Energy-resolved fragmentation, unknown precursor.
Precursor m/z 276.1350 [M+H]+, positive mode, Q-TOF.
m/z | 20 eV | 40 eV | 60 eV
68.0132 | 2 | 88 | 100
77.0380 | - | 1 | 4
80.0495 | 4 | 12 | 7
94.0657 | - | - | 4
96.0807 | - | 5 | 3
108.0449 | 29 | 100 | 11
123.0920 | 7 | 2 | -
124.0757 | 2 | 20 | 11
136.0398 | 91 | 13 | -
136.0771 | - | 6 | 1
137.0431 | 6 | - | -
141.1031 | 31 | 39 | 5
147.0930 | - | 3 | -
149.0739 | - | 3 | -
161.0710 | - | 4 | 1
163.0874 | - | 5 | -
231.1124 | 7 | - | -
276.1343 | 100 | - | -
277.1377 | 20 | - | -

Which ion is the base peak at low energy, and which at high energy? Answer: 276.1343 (C14H18N3O3+) and 68.0132 (C3H2NO+), respectively.
{"fragments": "141.1031 C7H13N2O+; 136.0398 C7H6NO2+; 124.0757 C7H10NO+; 108.0449 C6H6NO+; 80.0495 C5H6N+; 68.0132 C3H2NO+", "formula": "C14H17N3O3", "smiles": "O=C1NCC2C1CCCN2C(=O)c1conc1C1CC1", "name": "(4aR,7aS)-1-(3-cyclopropyl-1,2-oxazole-4-carbonyl)-octahydro-1H-pyrrolo[3,4-b]pyridin-5-one"}
